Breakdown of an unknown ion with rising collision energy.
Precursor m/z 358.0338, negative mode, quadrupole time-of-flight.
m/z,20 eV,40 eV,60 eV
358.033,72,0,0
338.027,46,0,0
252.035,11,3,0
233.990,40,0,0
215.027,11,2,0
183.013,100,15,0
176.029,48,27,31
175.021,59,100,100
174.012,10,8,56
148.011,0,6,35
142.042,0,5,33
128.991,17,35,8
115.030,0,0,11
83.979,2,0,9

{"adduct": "[M-H]-", "formula": "C16H11ClFN5S", "name": "N-[(2-chloro-6-fluorophenyl)methyl]-6-(pyridin-3-yl)imidazo[2,1-b][1,3,4]thiadiazol-2-amine", "smiles": "Fc1cccc(Cl)c1CNc1nn2cc(-c3cccnc3)nc2s1"}
